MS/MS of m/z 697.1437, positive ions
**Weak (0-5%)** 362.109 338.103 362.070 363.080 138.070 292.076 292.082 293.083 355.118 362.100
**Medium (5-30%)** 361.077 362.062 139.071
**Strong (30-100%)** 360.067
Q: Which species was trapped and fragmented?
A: [2M+Na]+
Q: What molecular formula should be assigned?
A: C16H16FNO4S
Q: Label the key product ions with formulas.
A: 360.067 C16H16FNNaO4S+
Q: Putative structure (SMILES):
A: Cc1ccc(S(=O)(=O)NC(Cc2ccc(F)cc2)C(=O)O)cc1
Q: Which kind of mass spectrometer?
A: Bruker timsTOF Pro 2
Q: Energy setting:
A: 40 eV
Q: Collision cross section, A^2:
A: 249.8
